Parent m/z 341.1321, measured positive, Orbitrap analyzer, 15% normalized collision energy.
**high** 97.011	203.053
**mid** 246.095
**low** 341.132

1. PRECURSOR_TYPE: [M+H]+
2. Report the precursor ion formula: C19H21N2O2S+
3. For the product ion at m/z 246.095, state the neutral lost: C5H5NO
4. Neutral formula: C19H20N2O2S
5. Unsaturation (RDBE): 11
6. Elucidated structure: c1ccc(OCCNCc2ccc(OCc3cccs3)cc2)nc1
